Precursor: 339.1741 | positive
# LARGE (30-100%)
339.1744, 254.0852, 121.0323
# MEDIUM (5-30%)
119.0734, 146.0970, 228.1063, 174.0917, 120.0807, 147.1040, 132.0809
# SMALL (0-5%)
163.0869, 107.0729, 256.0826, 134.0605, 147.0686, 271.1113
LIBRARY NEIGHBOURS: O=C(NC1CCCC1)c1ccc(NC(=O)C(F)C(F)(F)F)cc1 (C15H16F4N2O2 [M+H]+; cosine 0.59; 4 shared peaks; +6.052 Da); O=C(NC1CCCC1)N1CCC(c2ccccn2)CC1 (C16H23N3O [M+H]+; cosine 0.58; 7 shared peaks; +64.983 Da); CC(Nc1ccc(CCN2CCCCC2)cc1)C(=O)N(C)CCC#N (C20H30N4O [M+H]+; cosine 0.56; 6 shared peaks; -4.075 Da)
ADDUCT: [M+H]+
CANDIDATE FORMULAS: C17H23F5O (-0.2 ppm), C17H26N2O3S (+1.2 ppm), C14H30N2O3S2 (-8.8 ppm); 42 CHNOPSFCl formulas within 10 ppm
FORMULA: C17H26N2O3S
GROUPS: amide; sulfone; aniline nitrogen; benzene ring
SMILES: Cc1cc(C(=O)NC2CCCC2)ccc1NCCCS(C)(=O)=O
NAME: N-cyclopentyl-4-[(3-methanesulfonylpropyl)amino]-3-methylbenzamide
INSTRUMENT: Bruker timsTOF Pro 2
COLLISION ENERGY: 20/40/60 eV combined
CCS: 188.5
